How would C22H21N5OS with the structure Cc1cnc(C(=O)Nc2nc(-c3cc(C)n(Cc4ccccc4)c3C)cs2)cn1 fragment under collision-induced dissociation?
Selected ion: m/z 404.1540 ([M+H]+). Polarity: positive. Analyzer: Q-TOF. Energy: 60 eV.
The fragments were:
strong (>30%): 91.054
medium (5-30%): 93.045 150.038 192.059 218.039 219.046 220.054
weak (<5%): 65.039 66.034 118.065 133.076 134.084
